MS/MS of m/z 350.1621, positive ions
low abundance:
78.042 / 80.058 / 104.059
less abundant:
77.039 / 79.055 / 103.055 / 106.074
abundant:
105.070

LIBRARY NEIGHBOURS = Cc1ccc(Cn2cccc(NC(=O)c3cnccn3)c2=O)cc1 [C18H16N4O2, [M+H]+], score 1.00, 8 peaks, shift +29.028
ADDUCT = [M+H]+
FORMULA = C19H19N5O2
SMILES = Cc1cccc(Cn2nccc2NC(=O)C(=O)NCc2cccnc2)c1
INSTRUMENT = Bruker timsTOF Pro 2
COLLISION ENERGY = 60 eV
CCS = 193.3
